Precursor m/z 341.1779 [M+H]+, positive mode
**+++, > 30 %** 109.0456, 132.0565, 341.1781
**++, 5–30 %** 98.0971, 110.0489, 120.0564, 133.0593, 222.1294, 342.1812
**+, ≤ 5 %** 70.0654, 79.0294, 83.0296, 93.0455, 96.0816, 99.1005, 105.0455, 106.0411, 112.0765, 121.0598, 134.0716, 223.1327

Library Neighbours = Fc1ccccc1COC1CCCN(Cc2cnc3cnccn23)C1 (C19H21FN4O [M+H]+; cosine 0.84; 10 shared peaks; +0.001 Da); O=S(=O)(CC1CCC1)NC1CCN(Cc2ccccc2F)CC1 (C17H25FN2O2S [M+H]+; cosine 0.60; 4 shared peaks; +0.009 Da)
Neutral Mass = 340.1699
Formula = C19H21FN4O
Diagnostic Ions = 109.0456 = fluorobenzyl
Smiles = Fc1ccc(COC2CCN(Cc3cnc4cnccn34)CC2)cc1
Instrument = Bruker timsTOF Pro 2
Collision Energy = stepped 20/40/60 eV
Ccs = 189.4
